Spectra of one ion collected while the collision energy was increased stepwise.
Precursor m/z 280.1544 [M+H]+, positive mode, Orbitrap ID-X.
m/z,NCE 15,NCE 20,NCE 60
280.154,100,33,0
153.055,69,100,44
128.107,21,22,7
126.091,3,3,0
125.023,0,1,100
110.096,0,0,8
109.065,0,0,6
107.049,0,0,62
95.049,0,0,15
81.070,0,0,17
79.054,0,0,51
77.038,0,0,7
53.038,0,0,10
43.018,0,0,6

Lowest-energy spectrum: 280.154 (C15H22NO4+) on top. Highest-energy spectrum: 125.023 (C6H5O3+) on top.
Q: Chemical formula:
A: C15H21NO4
Q: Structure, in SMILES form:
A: CCc1oc(C(=O)O)cc1CN1CCCC2OCCC21
